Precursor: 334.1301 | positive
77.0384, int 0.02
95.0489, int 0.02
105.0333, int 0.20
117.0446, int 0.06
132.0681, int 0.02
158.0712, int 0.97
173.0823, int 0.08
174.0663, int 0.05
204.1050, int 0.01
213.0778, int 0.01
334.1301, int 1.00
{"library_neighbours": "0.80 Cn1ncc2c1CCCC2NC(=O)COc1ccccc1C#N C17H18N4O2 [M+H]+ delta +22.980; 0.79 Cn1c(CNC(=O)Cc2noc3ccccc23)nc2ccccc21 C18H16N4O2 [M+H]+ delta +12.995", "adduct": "[M+H]+", "neutral_mass": "333.1226", "formula": "C18H15N5O2", "fragments": "174.0663 C9H8N3O+, 173.0823 C9H9N4+, 158.0712 C9H8N3+, 117.0446 C7H5N2+, 105.0333 C7H5O+", "diagnostic_ions": "105.0333 = benzoyl", "name": "N-{[3-(1-METHYL-1H-1,3-BENZODIAZOL-5-YL)-1,2,4-OXADIAZOL-5-YL]METHYL}BENZAMIDE", "smiles": "Cn1cnc2cc(-c3noc(CNC(=O)c4ccccc4)n3)ccc21", "instrument": "Orbitrap ID-X", "collision_energy": "NCE 20/45/60 merged"}
